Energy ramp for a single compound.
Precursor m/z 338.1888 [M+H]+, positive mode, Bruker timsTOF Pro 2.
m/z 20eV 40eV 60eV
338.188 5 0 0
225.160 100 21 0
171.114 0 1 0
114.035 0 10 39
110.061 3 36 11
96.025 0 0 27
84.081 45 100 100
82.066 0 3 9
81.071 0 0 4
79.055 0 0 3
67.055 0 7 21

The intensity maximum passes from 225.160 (C12H21N2O2+) at low energy to 84.081 (C5H10N+) at high energy.
- Note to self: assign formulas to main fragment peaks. 225.160 C12H21N2O2+; 114.035 C5H5FNO+; 96.025 C5H3FN+; 84.081 C5H10N+; 67.055 C5H7+
- Formula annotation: C17H24FN3O3
- Connectivity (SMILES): CC1(C)COCC1NC(=O)N1CCC(Oc2ncccc2F)CC1
